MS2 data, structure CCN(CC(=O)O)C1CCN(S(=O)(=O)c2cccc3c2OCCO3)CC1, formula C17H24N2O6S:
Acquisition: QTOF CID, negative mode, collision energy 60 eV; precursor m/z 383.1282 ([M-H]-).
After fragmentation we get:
|| mz || Abundance ||
|| 77.966 || 0.05 ||
|| 91.018 || 0.04 ||
|| 92.026 || 0.06 ||
|| 108.022 || 0.26 ||
|| 109.031 || 0.06 ||
|| 122.024 || 0.18 ||
|| 133.030 || 0.03 ||
|| 134.037 || 0.08 ||
|| 135.045 || 1.00 ||
|| 150.033 || 0.19 ||
|| 169.991 || 0.03 ||
|| 188.001 || 0.12 ||
|| 199.007 || 0.14 ||
|| 214.018 || 0.11 ||
